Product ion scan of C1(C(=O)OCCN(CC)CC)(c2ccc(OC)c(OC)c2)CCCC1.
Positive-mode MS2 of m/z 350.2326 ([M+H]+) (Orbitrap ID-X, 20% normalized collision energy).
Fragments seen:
ProductMz Abundance Annotation
100.1119 0.33 C6H14N+
205.1222 0.42 C13H17O2+
277.1435 0.10 C16H21O4+
350.2321 1.00 C20H32NO4+
